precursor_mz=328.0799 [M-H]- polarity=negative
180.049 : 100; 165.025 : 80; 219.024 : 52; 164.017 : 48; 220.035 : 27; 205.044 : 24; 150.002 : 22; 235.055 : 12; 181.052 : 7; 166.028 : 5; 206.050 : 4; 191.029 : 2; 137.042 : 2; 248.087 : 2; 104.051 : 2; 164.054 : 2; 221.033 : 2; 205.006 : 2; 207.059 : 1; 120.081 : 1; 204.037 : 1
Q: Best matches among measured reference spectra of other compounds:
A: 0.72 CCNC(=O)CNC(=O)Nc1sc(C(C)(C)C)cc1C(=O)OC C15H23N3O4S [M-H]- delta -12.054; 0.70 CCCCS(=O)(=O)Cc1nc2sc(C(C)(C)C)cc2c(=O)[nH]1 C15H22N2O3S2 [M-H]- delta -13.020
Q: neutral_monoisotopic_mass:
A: 329.0868
Q: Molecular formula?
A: C13H19N3O3S2
Q: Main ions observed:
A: 205.044 C10H9N2OS-, 150.002 C7H4NOS-
Q: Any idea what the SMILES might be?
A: CN(C)S(=O)(=O)Cc1nc2sc(C(C)(C)C)cc2c(=O)[nH]1
Q: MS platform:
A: Bruker timsTOF Pro 2
Q: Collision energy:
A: 60 eV
Q: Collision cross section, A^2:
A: 178.4
